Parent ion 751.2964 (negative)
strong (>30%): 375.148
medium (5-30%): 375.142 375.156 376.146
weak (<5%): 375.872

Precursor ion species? [2M-H]-. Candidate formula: C21H20N4O3. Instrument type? Bruker timsTOF Pro 2. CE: 40 eV.
